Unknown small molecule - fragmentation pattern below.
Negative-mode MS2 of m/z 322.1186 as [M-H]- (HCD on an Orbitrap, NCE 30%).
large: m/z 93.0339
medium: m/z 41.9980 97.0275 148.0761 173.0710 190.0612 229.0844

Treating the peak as [M-H]- leaves a neutral of 322.1186 + 1.0073 = 323.1259 Da.
How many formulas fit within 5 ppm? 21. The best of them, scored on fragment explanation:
C12H18N7O2P -0.3 ppm, 100%
C13H18ClN7O -0.8 ppm, 93%
C11H14FN9O2 +1.3 ppm, 100%
C18H17N3O3 -3.5 ppm, 100%
Equal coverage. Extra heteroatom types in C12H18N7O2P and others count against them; C18H17N3O3 stands (-3.5 ppm, RDBE 12).
Fragment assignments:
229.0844 C12H11N3O2-, loss of C6H5O
190.0612 C9H8N3O2-, loss of C9H8O
148.0761 C9H10NO-, loss of C9H6N2O2
97.0275 C3H3N3O-, loss of C15H13O2
93.0339 C6H5O-, loss of C12H11N3O2
41.9980 CNO-, loss of C17H16N2O2; cyanate
Output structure O=C(CCc1ccccc1)Nc1nnc(COc2ccccc2)o1, formula C18H17N3O3.
